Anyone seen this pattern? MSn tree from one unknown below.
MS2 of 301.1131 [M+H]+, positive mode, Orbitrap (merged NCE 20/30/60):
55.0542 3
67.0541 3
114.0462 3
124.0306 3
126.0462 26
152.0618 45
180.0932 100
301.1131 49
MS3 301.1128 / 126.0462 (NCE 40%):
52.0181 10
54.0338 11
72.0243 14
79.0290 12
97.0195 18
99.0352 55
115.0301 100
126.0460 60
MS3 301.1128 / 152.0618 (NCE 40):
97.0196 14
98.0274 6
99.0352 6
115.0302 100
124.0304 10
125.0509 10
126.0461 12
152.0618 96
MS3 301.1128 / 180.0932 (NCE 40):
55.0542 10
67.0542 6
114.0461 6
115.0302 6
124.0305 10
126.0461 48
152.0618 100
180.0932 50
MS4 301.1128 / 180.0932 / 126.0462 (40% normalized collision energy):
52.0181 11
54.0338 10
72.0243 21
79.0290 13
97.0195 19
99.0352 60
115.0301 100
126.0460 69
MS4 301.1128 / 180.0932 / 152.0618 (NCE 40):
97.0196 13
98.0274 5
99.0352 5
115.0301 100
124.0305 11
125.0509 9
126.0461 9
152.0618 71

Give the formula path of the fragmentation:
C12H18FN4O2S+, minus C7H13NO2S gives C5H5FN3+
C12H18FN4O2S+, minus C5H11NO2S gives C7H7FN3+
C12H18FN4O2S+, minus C3H7NO2S gives C9H11FN3+, minus C4H6 gives C5H5FN3+
C12H18FN4O2S+, minus C3H7NO2S gives C9H11FN3+, minus C2H4 gives C7H7FN3+
Deduce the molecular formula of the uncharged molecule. C12H17FN4O2S. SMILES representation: O=S(=O)(NC1CCCN(c2ncc(F)cn2)C1)C1CC1.
